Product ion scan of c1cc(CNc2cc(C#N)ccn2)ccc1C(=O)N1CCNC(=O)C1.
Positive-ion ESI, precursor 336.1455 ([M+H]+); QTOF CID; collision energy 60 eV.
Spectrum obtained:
89.0394 <41> = C7H5+;
90.0471 <100> = C7H6+;
91.0548 <20> = C7H7+;
103.0301 <26> = C6H3N2+;
105.0346 <17> = C7H5O+;
117.0572 <21> = C8H7N+;
118.0423 <86>;
119.0744 <27> = C8H9N+;
131.0477 <11> = C9H7O+;
132.0813 <8> = C9H10N+;
155.0607 <12> = C10H7N2+;
181.0759 <18> = C12H9N2+;
189.0662 <14> = C10H9N2O2+;
189.1037 <29> = C11H13N2O+;
193.0692 <15>;
199.0860 <10> = C12H11N2O+;
206.0712 <10> = C13H8N3+;
207.0830 <11>;
208.0906 <19>
Ion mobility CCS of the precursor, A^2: 262.0
